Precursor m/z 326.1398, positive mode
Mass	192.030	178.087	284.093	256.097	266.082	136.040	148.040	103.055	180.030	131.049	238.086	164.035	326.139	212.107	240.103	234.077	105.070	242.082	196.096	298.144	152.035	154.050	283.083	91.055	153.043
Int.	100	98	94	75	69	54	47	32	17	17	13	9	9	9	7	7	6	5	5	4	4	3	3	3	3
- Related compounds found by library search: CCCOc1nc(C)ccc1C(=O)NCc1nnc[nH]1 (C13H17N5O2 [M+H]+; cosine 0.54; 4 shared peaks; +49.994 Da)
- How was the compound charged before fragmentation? [M+H]+
- Formulas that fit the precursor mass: C11H21ClFN5O3 (+2.5 ppm), C19H19NO4 (+3.4 ppm), C10H24N5O3PS (-3.8 ppm), C13H20N5O3P (+6.6 ppm), C12H24FN3O2S2 (+9.6 ppm); 42 CHNOPSFCl formulas within 10 ppm
- Provide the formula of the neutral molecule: C19H19NO4
- Neutral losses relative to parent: C3H6 (propene) to 284.093
- Candidate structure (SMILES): O=C(O)c1ccc(OC(C)C)c(NC(=O)C2Cc3ccccc32)c1
- Name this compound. 3-{bicyclo[4.2.0]octa-1,3,5-triene-7-amido}-4-(propan-2-yloxy)benzoic acid
- Instrument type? Bruker timsTOF Pro 2
- Which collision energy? 20 eV
- Collision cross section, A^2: 178.4
